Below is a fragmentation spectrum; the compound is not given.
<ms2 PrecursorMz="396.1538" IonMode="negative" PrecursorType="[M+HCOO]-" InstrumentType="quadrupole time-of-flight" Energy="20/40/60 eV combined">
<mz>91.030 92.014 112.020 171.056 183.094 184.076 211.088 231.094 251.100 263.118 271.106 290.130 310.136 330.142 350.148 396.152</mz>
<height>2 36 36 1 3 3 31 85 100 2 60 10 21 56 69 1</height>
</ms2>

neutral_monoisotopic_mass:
351.1558
The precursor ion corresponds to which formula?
C19H21F3N3O3-
Composition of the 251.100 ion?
C13H13F2N2O-
Annotated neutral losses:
CH2O2 (formic acid from the adduct) to 350.148
Deduce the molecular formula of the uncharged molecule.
C18H20F3N3O
Contained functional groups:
amide, tertiary amine, benzene ring, pyrrolidine, trifluoromethyl
Deduced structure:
O=C(NCc1ccc[nH]1)C1CN(Cc2ccccc2)CC1C(F)(F)F
